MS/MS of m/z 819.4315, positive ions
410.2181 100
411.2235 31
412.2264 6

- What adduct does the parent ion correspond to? [2M+H]+
- Deduce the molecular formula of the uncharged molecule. C22H27N5O3
- MS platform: Bruker timsTOF Pro 2
- Energy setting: 20 eV
- CCS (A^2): 278.6
